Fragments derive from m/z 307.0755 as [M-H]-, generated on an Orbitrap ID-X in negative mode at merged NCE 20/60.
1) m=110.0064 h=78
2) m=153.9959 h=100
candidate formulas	C14H16N2O4S (-1.0 ppm), C8H15F3N2O7 (-1.2 ppm), C6H16Cl2F2N8 (-5.0 ppm); 35 CHNOPSFCl formulas within 5 ppm
formula	C14H16N2O4S
fragments	110.0064 C5H4NS-
rdbe	8
groups	carboxylic acid, imide, thioether, pyridine
smiles	CCCCN1C(=O)CC(Sc2ncccc2C(=O)O)C1=O
